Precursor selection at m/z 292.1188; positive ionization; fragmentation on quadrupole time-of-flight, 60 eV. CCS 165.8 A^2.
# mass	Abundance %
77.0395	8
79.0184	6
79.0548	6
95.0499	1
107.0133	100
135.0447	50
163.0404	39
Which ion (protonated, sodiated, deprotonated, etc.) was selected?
[M+H]+
Monoisotopic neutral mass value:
291.1107
So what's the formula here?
C15H17NO5
Class-specific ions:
77.0395 = phenyl
In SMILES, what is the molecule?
O=C(NC1CCCC1C(=O)O)c1ccc2c(c1)OCCO2
What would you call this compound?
rac-(1R,2S)-2-(2,3-dihydro-1,4-benzodioxine-6-amido)cyclopentane-1-carboxylic acid
